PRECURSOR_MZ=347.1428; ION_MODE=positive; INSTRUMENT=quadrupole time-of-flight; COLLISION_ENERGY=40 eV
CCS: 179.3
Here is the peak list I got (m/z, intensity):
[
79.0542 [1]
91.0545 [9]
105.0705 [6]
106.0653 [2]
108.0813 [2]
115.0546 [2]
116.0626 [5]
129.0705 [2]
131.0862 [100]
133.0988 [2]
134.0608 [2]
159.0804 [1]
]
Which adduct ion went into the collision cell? [M+H]+. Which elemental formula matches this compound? C18H22N2O3S. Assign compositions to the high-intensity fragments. 131.0862 C10H11+; 105.0705 C8H9+; 91.0545 C7H7+. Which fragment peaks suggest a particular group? 91.0545 = benzyl/tropylium. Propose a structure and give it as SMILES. Cc1ccc(CC(C)C(=O)Nc2cccc(CS(N)(=O)=O)c2)cc1.
